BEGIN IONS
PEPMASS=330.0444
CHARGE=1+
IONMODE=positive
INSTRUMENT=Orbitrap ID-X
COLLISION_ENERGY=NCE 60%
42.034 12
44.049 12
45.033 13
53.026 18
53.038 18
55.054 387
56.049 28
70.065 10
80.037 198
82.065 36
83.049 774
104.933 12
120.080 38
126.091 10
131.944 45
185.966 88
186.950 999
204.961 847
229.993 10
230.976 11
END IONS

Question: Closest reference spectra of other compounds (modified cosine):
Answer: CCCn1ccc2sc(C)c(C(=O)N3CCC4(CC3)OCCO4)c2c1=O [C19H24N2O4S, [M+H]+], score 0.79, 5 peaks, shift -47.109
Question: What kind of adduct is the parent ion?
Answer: [M+H]+
Question: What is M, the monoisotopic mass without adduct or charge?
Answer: 329.0375
Question: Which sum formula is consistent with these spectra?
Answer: C12H16BrN3O3
Question: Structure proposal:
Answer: Cn1cc(Br)c(C(=O)N2CCOC3(CCOC3)C2)n1
